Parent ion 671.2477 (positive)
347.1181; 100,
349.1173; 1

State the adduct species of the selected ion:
[2M+Na]+
Molecular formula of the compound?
C16H18F2N2O3
MS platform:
Bruker timsTOF Pro 2
Energy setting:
20 eV
Collision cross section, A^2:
248.1
